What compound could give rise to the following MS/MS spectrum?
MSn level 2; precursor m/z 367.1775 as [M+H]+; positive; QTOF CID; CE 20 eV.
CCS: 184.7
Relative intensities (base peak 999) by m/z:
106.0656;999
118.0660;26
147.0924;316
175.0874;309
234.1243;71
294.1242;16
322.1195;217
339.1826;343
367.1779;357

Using [M+H]+, the arithmetic 367.1775 - 1.0073 gives 366.1702 Da for M.
Neutral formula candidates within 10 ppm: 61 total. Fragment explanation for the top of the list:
C20H22N4O3 +2.8 ppm, 99%
C15H23ClN8O +5.2 ppm, 100%
C14H23N8O2P +5.6 ppm, 100%
Coverage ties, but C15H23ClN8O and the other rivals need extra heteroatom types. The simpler C20H22N4O3 is right (+2.8 ppm; RDBE 12).
Formulas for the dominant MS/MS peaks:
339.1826 C19H23N4O2+, loss of carbon monoxide (CO)
322.1195 C18H16N3O3+, loss of dimethylamine or ethylamine (C2H7N)
175.0874 C10H11N2O+, loss of C10H12N2O2
147.0924 C9H11N2+, loss of C11H12N2O3
106.0656 C7H8N+, loss of C13H15N3O3
Which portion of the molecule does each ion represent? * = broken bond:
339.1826 *CN(CC(=O)Nc1cccc(C(=O)N(C)C)c1)Cc1ccccc1N*
322.1195 *C(=O)c1cccc(NC(=O)CN2CC(=O)Nc3ccccc3C2)c1
175.0874 *CN1CC(=O)Nc2ccccc2C1
106.0656 *Cc1ccccc1N*
The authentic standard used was N,N-dimethyl-3-[2-(2-oxo-2,3,4,5-tetrahydro-1H-1,4-benzodiazepin-4-yl)acetamido]benzamide, C20H22N4O3, SMILES CN(C)C(=O)c1cccc(NC(=O)CN2CC(=O)Nc3ccccc3C2)c1.
